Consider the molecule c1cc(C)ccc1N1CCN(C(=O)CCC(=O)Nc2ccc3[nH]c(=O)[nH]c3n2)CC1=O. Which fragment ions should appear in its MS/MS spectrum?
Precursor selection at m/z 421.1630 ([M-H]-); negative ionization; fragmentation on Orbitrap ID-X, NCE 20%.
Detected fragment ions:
149.0462 [300][C6H5N4O-]  231.0515 [1000][C10H7N4O3-]  271.1081 [153][C15H15N2O3-]  421.1628 [595][C21H21N6O4-]
